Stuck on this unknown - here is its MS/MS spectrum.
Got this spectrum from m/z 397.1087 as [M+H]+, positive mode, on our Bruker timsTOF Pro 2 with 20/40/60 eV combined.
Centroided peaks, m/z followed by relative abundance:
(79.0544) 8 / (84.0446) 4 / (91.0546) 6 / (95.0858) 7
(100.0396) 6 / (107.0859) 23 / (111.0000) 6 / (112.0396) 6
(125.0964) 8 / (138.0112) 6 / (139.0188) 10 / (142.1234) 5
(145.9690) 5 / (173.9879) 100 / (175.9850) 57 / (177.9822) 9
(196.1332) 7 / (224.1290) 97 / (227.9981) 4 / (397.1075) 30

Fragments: 224.1290 C12H18NO3+; 173.9879 C7H6Cl2N+; 125.0964 C8H13O+; 107.0859 C8H11+; 79.0544 C6H7+
Formula: C19H22Cl2N2O3
Rdbe: 9
Groups: amide, lactam, benzene ring, aryl chloride
Smiles: O=C(C1CC(=O)N(c2cc(Cl)cc(Cl)c2)C1)N1CC(C2CCOCC2)C1
